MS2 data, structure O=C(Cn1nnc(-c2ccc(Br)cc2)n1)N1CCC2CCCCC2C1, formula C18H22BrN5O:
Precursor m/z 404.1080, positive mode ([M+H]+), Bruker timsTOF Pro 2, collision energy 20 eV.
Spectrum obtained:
# ProductMz  Int.  Annotation
180.139  100  C11H18NO+
404.108  98  C18H23BrN5O+
376.102  62
138.128  37  C9H16N+
195.149  21
166.123  12  C10H16NO+
152.144  10  C10H18N+
164.144  3  C11H18N+
Collision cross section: 198.1
